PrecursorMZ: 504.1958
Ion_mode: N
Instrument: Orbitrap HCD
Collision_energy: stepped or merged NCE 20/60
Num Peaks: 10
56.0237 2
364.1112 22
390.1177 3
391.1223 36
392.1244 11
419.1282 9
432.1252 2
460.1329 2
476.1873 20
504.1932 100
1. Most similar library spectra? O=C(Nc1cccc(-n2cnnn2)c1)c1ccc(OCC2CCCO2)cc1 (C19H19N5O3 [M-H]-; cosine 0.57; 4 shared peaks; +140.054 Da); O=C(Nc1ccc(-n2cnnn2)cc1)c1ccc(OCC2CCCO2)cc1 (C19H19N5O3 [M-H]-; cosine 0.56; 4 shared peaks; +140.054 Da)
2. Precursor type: [M-H]-
3. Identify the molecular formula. C29H24FN7O
4. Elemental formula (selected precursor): C29H23FN7O-
5. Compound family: Organoheterocyclic compounds > Pyridines and derivatives > Phenylpyridines
6. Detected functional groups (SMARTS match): amide; benzene ring; pyridine; imidazole; pyrazole; aryl fluoride
7. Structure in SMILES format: C(=O)(CC(C)C)Nc1cncc(-c2ccc3[nH]nc(-c4nc5c(-c6cccc(F)c6)cncc5[nH]4)c3c2)c1
8. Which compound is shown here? Adavivint
